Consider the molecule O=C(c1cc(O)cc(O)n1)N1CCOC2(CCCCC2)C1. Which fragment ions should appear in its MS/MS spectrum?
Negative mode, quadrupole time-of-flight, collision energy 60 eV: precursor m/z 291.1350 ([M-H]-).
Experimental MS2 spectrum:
mass       int
---------------------
65.998     8
108.045    14
109.017    18
109.041    4
110.025    100
122.025    5
124.042    3
133.041    5
137.038    3
163.016    9
165.031    6
177.031    4
